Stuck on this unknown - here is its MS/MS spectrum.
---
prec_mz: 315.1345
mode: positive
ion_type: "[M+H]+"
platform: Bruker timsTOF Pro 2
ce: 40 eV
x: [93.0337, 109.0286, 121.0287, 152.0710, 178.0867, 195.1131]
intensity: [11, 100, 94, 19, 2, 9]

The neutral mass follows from [M+H]+ as 315.1345 - 1.0073 = 314.1272 Da.
Mass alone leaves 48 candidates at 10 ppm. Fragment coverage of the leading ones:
C10H18N8O2S -0.4 ppm, 100%
C17H18N2O4 +1.8 ppm, 100%
C14H19FN2O5 -1.8 ppm, 100%
Result: C17H18N2O4 (+1.8 ppm, RDBE 10). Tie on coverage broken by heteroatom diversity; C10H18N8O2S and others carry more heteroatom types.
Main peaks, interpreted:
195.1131 C10H15N2O2+, loss of C7H4O2
152.0710 C8H10NO2+, loss of C9H9NO2
121.0287 C7H5O2+, loss of C10H14N2O2
109.0286 C6H5O2+, loss of C11H14N2O2
93.0337 C6H5O+, loss of C11H14N2O3
Fragments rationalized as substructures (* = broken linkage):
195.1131 *N1CCN(C(=O)c2occc2C)CC1
121.0287 *C(=O)c1ccccc1O
109.0286 *C(=O)c1occc1C
93.0337 *c1ccccc1O
This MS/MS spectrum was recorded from Cc1ccoc1C(=O)N1CCN(C(=O)c2ccccc2O)CC1, which has the formula C17H18N2O4.
